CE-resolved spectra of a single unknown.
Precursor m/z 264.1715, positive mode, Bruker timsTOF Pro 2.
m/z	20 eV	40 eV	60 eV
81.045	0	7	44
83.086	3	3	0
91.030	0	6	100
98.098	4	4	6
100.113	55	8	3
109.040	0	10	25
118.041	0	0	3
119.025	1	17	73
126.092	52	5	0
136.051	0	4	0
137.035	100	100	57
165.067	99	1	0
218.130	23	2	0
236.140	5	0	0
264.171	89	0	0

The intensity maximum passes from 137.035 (C6H5N2O2+) at low energy to 91.030 (C5H3N2+) at high energy.
1. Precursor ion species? [M+H]+
2. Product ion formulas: 218.130 C12H16N3O+, 165.067 C8H9N2O2+, 137.035 C6H5N2O2+, 126.092 C7H12NO+, 119.025 C6H3N2O+, 109.040 C5H5N2O+, 100.113 C6H14N+, 91.030 C5H3N2+
3. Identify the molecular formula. C14H21N3O2
4. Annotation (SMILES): CCOc1ncccc1NC(=O)N1CCCCCC1
